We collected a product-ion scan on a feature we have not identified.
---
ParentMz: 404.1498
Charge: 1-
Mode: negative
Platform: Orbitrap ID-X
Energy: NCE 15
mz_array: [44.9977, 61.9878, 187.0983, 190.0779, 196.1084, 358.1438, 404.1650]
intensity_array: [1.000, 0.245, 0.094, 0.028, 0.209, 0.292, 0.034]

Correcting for [M+HCOO]-, the parent compound comes out at 404.1498 - 44.9982 = 359.1516 Da.
Searched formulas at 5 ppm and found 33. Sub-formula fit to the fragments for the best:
C15H25N3O5S +0.3 ppm, 100%
C13H19F2N7O3 -0.4 ppm, 100%
C18H22ClN5O +0.9 ppm, 100%
C15H22F5NO3 -1.1 ppm, 100%
Candidates C15H25N3O5S and C13H19F2N7O3 explain the spectrum equally; C15H25N3O5S is correct (+0.3 ppm, RDBE 5).
Here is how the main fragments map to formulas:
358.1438 C15H24N3O5S-, loss of formic acid from the adduct (CH2O2)
196.1084 C9H14N3O2-, loss of C7H12O5S
Which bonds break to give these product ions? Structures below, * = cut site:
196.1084 *N1CCN(C(=O)C(=O)NC2CC2)CC1
Hence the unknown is O=C(C(=O)NC1CC1)N1CCN(S(=O)(=O)CC2CCCCO2)CC1, corresponding to C15H25N3O5S.
